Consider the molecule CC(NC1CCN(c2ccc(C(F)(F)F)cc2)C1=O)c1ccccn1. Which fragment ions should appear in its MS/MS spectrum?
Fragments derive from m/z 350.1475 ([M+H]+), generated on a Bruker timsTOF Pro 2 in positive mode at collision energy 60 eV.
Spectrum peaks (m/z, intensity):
│ m/z │ I │ ion │
│ 174.053 │ 32 │ C8H7F3N+ │
│ 172.038 │ 3 │ C8H5F3N+ │
│ 145.027 │ 2 │ C7H4F3+ │
│ 127.036 │ 3 │  │
│ 106.066 │ 100 │  │
│ 80.050 │ 3 │ C5H6N+ │
│ 79.055 │ 2 │ C6H7+ │
│ 78.034 │ 41 │ C5H4N+ │
│ 77.039 │ 4 │ C6H5+ │
